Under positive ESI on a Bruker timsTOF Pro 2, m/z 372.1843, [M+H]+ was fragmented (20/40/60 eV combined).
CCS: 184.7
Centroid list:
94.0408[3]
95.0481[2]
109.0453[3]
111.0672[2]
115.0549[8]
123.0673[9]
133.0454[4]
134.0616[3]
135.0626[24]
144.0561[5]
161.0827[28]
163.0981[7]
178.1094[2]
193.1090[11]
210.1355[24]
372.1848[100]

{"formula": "C19H22FN5O2", "groups": "amide, methoxy, benzene ring, pyrrolidine, pyrimidine, aryl fluoride", "smiles": "COC1CN(c2ccnc(N)n2)CC1NC(=O)CC=Cc1ccccc1F", "name": "rac-N-[(3R,4S)-1-(2-aminopyrimidin-4-yl)-4-methoxypyrrolidin-3-yl]-4-(2-fluorophenyl)but-3-enamide"}
